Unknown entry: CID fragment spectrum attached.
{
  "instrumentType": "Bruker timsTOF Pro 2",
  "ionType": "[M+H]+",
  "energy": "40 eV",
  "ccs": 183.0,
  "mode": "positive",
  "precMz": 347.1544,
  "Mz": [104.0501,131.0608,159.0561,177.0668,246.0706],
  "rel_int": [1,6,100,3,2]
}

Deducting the [M+H]+ adduct from the precursor gives 347.1544 - 1.0073 = 346.1471 Da.
68 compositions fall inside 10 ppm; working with C17H22N4O2S (+2.2 ppm; RDBE 9).
MS2 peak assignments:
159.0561 C9H7N2O+, loss of C8H16N2OS
131.0608 C8H7N2+, loss of C9H16N2O2S
Substructure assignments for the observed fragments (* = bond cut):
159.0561 *C(=O)c1cn2ccc(C)cc2n1
131.0608 *c1cn2ccc(C)cc2n1
Candidate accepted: CCC(C)NC(=O)C1CSCN1C(=O)c1cn2ccc(C)cc2n1, C17H22N4O2S.
